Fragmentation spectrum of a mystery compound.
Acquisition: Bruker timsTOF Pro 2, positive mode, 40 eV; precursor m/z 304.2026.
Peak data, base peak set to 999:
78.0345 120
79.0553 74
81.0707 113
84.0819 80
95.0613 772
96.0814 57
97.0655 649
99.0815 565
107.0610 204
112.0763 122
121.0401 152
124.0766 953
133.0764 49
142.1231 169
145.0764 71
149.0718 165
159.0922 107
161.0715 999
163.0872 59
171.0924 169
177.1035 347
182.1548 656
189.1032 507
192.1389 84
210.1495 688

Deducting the [M+H]+ adduct from the precursor gives 304.2026 - 1.0073 = 303.1953 Da.
Formula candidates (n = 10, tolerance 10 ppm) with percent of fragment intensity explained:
C14H26FN3O3 -1.6 ppm, 62%
C17H25N3O2 +2.1 ppm, 100%
C10H22FN9O +7.2 ppm, 67%
m/z 182.1548 unexplained by C10H22FN9O; explained by C17H25N3O2 as C11H20NO+.
Chosen: C17H25N3O2. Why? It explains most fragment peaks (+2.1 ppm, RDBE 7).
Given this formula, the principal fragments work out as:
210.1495 C12H20NO2+, loss of C5H6N2
189.1032 C11H13N2O+, loss of C6H13NO
182.1548 C11H20NO+, loss of C6H6N2O
177.1035 C10H13N2O+, loss of C7H13NO
161.0715 C9H9N2O+, loss of C8H17NO
124.0766 C7H10NO+, loss of C10H16N2O
99.0815 C6H11O+, loss of C11H15N3O
97.0655 C6H9O+, loss of C11H17N3O
95.0613 C5H7N2+, loss of C12H19NO2
Substructures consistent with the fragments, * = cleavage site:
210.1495 *C(=O)C1CCCN(CC2CCOCC2)C1
189.1032 *CCCC(C*)C(=O)Nc1ccccn1
182.1548 *C1CCCN(CC2CCOCC2)C1
124.0766 *CN1CCCC(C(*)=O)C1
The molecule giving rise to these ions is O=C(Nc1ccccn1)C1CCCN(CC2CCOCC2)C1 (C17H25N3O2).
